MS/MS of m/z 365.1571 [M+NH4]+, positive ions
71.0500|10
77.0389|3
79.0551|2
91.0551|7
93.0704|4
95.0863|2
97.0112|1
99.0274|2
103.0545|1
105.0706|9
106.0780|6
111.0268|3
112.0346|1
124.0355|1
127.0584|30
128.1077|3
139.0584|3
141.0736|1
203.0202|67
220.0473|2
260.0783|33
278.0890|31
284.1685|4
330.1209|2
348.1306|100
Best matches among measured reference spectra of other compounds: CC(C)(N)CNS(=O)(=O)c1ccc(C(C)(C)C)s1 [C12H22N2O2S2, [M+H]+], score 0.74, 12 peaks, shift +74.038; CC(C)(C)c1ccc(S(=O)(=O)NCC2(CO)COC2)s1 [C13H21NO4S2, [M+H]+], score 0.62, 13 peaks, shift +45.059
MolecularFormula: C15H25NO4S2
Which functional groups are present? sulfonamide; thiophene
Elucidated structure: C1(OCC(C)NS(=O)(=O)c2ccc(C(C)(C)C)s2)CCOC1
MS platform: Bruker timsTOF Pro 2
CE: stepped 20/40/60 eV
Collision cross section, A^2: 270.4
